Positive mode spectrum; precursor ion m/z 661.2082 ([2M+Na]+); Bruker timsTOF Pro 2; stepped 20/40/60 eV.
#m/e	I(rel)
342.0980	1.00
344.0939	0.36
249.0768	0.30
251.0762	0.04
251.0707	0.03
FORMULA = C16H18ClN3O2
SMILES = CCCN(CC(=O)Nc1ccc(Cl)cc1)C(=O)c1ccc[nH]1
